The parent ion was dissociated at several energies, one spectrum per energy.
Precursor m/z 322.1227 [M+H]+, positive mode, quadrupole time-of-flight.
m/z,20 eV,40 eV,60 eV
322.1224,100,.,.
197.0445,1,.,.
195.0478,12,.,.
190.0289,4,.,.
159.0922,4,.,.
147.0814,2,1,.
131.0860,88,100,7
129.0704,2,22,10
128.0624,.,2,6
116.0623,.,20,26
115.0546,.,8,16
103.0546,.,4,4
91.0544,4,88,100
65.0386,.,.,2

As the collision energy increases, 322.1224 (C15H20N3O3S+) gives way to 91.0544 (C7H7+) as the dominant ion.
1. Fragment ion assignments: 195.0478 C10H11O2S+, 131.0860 C10H11+, 129.0704 C10H9+, 116.0623 C9H8+, 115.0546 C9H7+, 91.0544 C7H7+
2. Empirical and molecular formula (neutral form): C15H19N3O3S
3. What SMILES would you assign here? CCCc1nnc(NS(=O)(=O)c2cccc3c2CCCC3)o1
